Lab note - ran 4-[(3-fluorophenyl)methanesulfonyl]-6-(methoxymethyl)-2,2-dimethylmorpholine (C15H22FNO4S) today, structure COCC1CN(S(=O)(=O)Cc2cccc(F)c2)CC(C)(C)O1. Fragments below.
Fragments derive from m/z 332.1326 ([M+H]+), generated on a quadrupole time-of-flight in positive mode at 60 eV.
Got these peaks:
(83.0301,27.3) / (84.0810,45.6) C5H10N+ / (109.0450,100.0) C7H6F+ / (109.0483,55.4)
